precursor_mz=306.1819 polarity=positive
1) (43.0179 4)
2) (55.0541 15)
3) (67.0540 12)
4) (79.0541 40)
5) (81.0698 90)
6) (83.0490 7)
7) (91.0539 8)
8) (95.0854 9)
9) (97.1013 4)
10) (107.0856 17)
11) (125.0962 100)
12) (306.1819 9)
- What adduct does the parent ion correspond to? [M+H]+
- Which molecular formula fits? C16H23N3O3
- Product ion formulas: 125.0962 C8H13O+, 81.0698 C6H9+, 79.0541 C6H7+
- Unsaturation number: 7
- Structure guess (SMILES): C1COCCC1(CC=C)C(=O)N1CCC(c2nc(C)no2)C1
- Which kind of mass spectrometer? Orbitrap ID-X
- Which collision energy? stepped or merged NCE 20/30/60
